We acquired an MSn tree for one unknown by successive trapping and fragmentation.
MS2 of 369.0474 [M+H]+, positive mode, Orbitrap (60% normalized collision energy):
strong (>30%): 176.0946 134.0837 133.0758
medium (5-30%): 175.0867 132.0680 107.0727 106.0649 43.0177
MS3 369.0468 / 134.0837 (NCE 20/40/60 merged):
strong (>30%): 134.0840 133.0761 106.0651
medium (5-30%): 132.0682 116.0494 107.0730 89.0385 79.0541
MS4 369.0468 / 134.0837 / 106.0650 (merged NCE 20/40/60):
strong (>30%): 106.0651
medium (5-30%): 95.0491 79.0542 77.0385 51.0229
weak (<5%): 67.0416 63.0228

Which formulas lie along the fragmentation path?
C16H15ClFN2O3S+, minus C8H5ClFO3S gives C8H10N2+, minus CH2N gives C7H8N+
{"formula": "C16H14ClFN2O3S", "smiles": "CC(=O)N1Cc2ccc(NS(=O)(=O)c3cc(F)cc(Cl)c3)cc2C1"}
